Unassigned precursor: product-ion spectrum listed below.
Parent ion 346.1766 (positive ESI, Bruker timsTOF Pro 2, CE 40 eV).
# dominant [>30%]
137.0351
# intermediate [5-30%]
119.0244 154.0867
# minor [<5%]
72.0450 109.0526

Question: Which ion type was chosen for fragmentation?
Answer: [M+H]+
Question: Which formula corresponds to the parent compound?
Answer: C18H23N3O4
Question: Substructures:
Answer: urea; pyridine; morpholine; furan
Question: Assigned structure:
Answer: O1CCN(C(=O)Nc2ccc(OCC(C)C)nc2)CC1c1ccco1
Question: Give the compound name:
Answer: 2-(furan-2-yl)-N-[6-(2-methylpropoxy)pyridin-3-yl]morpholine-4-carboxamide
